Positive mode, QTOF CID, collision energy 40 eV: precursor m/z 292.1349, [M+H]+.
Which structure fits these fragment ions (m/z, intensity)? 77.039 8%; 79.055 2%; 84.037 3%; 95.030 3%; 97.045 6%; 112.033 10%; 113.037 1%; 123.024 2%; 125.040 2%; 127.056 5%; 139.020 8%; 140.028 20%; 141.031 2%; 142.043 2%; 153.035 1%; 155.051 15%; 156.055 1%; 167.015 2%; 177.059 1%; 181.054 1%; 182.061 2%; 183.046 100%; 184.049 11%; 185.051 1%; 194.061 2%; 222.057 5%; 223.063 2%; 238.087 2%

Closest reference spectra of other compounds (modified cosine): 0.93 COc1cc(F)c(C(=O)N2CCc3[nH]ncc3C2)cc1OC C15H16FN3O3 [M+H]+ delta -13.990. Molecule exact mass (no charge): 291.1271. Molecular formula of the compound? C16H18FNO3. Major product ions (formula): 183.046 C9H8FO3+, 155.051 C8H8FO2+, 140.028 C7H5FO2+. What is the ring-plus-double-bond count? 8. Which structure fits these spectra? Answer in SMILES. Fc1cc(OC)c(OC)cc1C(=O)N(CC#C)CC1CC1.
